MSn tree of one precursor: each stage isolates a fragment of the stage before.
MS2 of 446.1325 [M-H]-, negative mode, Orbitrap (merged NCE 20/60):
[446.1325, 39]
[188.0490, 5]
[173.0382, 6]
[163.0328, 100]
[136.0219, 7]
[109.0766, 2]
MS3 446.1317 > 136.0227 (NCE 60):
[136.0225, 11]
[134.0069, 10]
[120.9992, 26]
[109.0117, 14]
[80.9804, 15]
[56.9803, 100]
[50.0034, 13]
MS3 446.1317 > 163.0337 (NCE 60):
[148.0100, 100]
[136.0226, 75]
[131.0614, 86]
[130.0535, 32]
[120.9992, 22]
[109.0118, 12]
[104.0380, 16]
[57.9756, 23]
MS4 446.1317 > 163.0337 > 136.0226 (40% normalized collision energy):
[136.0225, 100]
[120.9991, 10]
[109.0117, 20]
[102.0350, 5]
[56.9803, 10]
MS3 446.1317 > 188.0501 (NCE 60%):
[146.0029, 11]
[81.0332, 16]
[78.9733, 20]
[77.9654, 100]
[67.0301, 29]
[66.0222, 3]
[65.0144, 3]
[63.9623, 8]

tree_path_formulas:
C20H24N5O3S2- -(C13H18N4O3S)-> C7H6NS-
C20H24N5O3S2- -(C12H17N3O3S)-> C8H7N2S- -(CHN)-> C7H6NS-
C20H24N5O3S2- -(C14H14N2OS)-> C6H10N3O2S-
State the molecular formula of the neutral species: C20H25N5O3S2
Best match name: N-(6-METHYL-1,3-BENZOTHIAZOL-2-YL)-1-{[1-(PROPAN-2-YL)-1H-IMIDAZOL-4-YL]SULFONYL}PIPERIDINE-4-CARBOXAMIDE
Annotation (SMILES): CC(C)n1cnc(S(=O)(=O)N2CCC(C(=O)Nc3nc4ccc(C)cc4s3)CC2)c1
